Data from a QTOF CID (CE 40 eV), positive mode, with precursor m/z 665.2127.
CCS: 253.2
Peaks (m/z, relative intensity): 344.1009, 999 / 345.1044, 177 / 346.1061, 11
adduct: [2M+Na]+
formula: C18H15N3O3
